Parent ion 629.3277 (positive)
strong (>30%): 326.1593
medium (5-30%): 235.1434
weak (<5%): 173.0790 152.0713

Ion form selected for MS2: [2M+Na]+. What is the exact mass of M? 303.1695. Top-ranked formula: C15H21N5O2. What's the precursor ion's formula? C30H42N10NaO4+. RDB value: 8. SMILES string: COc1ccnc(CN2CCCCC2c2nc[nH]n2)c1OC. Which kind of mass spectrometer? Bruker timsTOF Pro 2. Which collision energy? 60 eV. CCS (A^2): 243.4.
